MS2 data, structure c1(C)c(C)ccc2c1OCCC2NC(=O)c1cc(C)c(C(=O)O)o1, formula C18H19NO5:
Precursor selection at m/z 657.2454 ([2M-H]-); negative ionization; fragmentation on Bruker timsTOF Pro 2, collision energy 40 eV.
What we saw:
large [>30%]:
284.129 [C17H18NO3-]
medium [5-30%]:
328.120 [C18H18NO5-] / 124.040 [C6H6NO2-] / 123.033 [C6H5NO2-] / 228.102 [C14H14NO2-]
